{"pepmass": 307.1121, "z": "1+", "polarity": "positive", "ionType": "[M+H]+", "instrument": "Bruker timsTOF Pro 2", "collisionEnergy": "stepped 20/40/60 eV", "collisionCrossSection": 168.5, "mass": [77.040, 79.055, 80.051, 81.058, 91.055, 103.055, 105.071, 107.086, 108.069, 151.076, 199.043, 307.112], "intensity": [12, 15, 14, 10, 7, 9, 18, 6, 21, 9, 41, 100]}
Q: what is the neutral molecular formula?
C15H18N2O3S
Write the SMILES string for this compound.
CCc1ccc(OC)c(S(=O)(=O)Nc2cccc(C)n2)c1
